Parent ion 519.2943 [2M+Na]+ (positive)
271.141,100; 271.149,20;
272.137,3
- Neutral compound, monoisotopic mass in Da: 248.1525
- Which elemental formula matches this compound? C14H20N2O2
- Key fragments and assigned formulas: 271.141 C14H20N2NaO2+
- Which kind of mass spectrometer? Bruker timsTOF Pro 2
- Energy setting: 20 eV
- CCS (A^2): 221.3
